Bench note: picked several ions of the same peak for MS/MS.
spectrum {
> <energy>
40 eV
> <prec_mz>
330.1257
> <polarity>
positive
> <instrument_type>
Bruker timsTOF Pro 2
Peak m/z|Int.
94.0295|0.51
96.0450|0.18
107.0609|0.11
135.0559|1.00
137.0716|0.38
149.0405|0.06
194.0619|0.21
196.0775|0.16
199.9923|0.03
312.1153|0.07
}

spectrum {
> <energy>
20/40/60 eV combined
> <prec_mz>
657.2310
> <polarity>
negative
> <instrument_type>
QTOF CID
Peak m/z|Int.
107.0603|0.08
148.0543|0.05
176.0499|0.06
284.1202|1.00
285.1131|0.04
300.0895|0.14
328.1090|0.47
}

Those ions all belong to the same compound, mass 329.1184 from 330.1257 as [M+H]+; 329.1191 from 657.2310 as [2M-H]-.
Question: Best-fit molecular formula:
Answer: C17H16FN3O3
Question: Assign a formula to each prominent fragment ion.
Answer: from the [M+H]+ precursor, 312.1153 C17H15FN3O2+, 196.0775 C10H11FNO2+, 194.0619 C10H9FNO2+, 149.0405 C9H6FO+, 107.0609 C6H7N2+
Question: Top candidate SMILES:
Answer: Cc1ncc(C(=O)N2CCc3cc(F)c(C(=O)O)cc3C2)c(C)n1
